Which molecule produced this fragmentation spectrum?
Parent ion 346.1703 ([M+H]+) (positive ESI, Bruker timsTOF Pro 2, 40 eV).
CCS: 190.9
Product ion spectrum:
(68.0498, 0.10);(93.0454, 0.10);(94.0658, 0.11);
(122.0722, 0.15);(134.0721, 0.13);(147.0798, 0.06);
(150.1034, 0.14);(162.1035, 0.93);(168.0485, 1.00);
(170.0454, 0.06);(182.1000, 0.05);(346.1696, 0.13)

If [M+H]+ is correct, the neutral compound is 346.1703 - 1.0073 = 345.1630 Da.
10 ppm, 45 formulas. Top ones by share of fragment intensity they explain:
C17H23N5OS +2.0 ppm, 100%
C14H21F2N5O3 +5.1 ppm, 98%
C13H23N5O6 -5.2 ppm, 100%
Same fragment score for C17H23N5OS and C13H23N5O6; reported formula C17H23N5OS (error +2.0 ppm, RDBE 9).
Candidate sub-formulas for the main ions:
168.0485 C8H10NOS+, loss of C9H14N4
162.1035 C9H12N3+, loss of C8H12N2OS
150.1034 C8H12N3+, loss of C9H12N2OS
134.0721 C7H8N3+, loss of C10H16N2OS
122.0722 C6H8N3+, loss of C11H16N2OS
93.0454 C5H5N2+, loss of C12H19N3OS
Substructure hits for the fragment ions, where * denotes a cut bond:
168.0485 *C(=O)c1csc(C(C)(C)C)n1
162.1035 *Cc1nnc(C2CC2)n1C1CC1
150.1034 *c1nnc(C2CC2)n1C1CC1
Assigned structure CC(C)(C)c1nc(C(=O)NCc2nnc(C3CC3)n2C2CC2)cs1; molecular formula C17H23N5OS.
